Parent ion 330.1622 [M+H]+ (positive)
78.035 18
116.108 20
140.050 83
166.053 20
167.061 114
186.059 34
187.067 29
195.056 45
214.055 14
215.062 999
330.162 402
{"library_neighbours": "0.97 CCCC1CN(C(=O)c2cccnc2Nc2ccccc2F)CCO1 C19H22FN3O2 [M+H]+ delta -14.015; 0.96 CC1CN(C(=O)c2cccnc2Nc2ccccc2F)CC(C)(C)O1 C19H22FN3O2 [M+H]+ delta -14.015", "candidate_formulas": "C10H22ClF2N7O (+2.1 ppm), C18H20FN3O2 (+2.9 ppm), C15H24ClF4N (+4.8 ppm), C13H29ClNO4P (+8.1 ppm); 41 CHNOPSFCl formulas within 10 ppm", "formula": "C18H20FN3O2", "fragments": "215.062 C12H8FN2O+; 186.059 C11H7FN2+", "smiles": "CC1CN(C(=O)c2cccnc2Nc2ccccc2F)CC(C)O1", "instrument": "Bruker timsTOF Pro 2", "collision_energy": "20/40/60 eV combined", "ccs": "181.5"}
